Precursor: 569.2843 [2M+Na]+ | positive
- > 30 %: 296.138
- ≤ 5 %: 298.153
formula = C15H19N3O2
instrument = Bruker timsTOF Pro 2
collision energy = 20 eV
ccs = 231.6
